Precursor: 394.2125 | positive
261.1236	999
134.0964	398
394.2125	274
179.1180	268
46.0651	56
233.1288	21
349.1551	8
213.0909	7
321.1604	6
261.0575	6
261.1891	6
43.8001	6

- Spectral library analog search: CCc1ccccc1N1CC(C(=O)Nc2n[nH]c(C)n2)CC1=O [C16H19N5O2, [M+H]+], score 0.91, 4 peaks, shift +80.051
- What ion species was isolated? [M+H]+
- What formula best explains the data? C23H27N3O3
- Major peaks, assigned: 261.1236 C14H17N2O3+, 179.1180 C10H15N2O+, 134.0964 C9H12N+, 46.0651 C2H8N+
- Please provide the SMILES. CCc1ccccc1N1CC(C(=O)Nc2ccc(CC(=O)N(C)C)cc2)CC1=O
- State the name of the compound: N-{4-[(dimethylcarbamoyl)methyl]phenyl}-1-(2-ethylphenyl)-5-oxopyrrolidine-3-carboxamide
- Instrument: Orbitrap ID-X
- Which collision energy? NCE 20
